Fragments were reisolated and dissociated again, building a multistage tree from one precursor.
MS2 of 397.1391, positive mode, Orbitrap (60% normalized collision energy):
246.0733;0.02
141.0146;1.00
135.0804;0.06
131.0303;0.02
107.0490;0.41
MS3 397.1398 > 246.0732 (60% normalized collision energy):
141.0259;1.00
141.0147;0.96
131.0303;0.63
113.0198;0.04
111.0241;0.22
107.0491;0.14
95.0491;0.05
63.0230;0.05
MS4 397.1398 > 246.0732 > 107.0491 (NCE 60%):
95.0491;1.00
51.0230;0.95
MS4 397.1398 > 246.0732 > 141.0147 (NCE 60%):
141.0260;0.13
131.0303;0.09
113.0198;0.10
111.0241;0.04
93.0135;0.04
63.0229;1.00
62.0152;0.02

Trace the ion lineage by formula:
C19H23F2N2O3S+ -(C5H13NO2S)-> C14H10F2NO+ -(C7H7N)-> C7H3F2O+
Q: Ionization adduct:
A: [M+H]+
Q: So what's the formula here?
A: C19H22F2N2O3S
Q: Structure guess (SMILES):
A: CC(CNS(=O)(=O)C(C)C)c1ccc(NC(=O)c2cc(F)cc(F)c2)cc1
